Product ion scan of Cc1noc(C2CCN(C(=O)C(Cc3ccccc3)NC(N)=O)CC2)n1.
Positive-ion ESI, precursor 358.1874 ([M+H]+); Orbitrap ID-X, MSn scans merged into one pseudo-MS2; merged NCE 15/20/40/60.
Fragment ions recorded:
168.1132 100 C8H14N3O+
120.0807 58 C8H10N+
84.0807 33 C5H10N+
315.1817 24 C17H23N4O2+
56.0494 20 C3H6N+
55.0542 17 C4H7+
103.0542 15 C8H7+
163.0867 12 C9H11N2O+
112.0756 12 C6H10NO+
77.0385 7 C6H5+
95.0491 6 C6H7O+
94.0650 5 C6H8N+
